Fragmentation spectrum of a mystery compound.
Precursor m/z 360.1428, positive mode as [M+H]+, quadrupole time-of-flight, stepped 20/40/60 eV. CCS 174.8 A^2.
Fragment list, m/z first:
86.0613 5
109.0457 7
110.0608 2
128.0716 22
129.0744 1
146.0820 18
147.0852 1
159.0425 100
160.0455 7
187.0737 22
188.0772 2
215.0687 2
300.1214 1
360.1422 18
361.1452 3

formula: C17H20F3NO4
smiles: CC(Cc1cccc(C(F)(F)F)c1)C(=O)N1CCOC(CC(=O)O)C1
